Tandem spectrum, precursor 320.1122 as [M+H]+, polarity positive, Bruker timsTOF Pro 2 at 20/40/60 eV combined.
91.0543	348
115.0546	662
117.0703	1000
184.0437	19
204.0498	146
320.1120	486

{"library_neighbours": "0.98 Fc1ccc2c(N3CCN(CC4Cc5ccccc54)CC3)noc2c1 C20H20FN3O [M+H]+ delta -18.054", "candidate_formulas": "C15H12F3N5 (+1.4 ppm), C9H14FN7O5 (+2.8 ppm), C12H19ClFN5S (+4.9 ppm); 56 CHNOPSFCl formulas within 10 ppm", "formula": "C15H12F3N5", "fragments": "204.0498 C6H5F3N5+, 117.0703 C9H9+, 115.0546 C9H7+, 91.0543 C7H7+", "smiles": "FC(F)(F)c1cc(NCC2Cc3ccccc32)n2ncnc2n1", "name": "N-({bicyclo[4.2.0]octa-1,3,5-trien-7-yl}methyl)-5-(trifluoromethyl)-[1,2,4]triazolo[1,5-a]pyrimidin-7-amine"}
